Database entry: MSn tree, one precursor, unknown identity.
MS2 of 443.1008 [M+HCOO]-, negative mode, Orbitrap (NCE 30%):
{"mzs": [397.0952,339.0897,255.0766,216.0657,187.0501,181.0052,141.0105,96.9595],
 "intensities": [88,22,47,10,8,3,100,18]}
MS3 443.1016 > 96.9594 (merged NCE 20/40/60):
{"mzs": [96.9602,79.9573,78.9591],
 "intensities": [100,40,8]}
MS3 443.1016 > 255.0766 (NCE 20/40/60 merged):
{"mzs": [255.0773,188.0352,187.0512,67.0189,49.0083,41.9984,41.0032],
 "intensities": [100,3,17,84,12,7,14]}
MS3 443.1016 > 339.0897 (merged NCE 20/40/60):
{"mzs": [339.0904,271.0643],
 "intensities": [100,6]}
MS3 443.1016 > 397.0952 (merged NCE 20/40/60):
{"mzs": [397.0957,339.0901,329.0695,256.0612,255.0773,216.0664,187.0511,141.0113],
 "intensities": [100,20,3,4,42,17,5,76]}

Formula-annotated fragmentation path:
C22H20ClN2O6- -(C8H9ClO3)-> C14H11N2O3-
C22H20ClN2O6- -(C3H4O4)-> C19H16ClN2O2-
C22H20ClN2O6- -(CH2O2)-> C21H18ClN2O4-
Question: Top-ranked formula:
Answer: C21H19ClN2O4
Question: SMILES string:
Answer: Cc1ccc(NC(=O)c2ccco2)cc1NC(=O)COc1ccc(Cl)cc1C
